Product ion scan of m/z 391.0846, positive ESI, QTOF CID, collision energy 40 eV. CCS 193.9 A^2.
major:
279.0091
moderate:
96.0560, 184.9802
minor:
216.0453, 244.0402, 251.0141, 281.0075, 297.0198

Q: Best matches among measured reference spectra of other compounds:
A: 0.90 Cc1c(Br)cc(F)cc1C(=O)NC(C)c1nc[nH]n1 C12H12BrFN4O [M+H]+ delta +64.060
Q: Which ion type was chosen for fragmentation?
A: [M+H]+
Q: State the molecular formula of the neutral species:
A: C17H16Cl2N6O
Q: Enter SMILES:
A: Cn1ncc(CNC(=O)c2nn(-c3ccc(Cl)cc3Cl)c3c2CCC3)n1
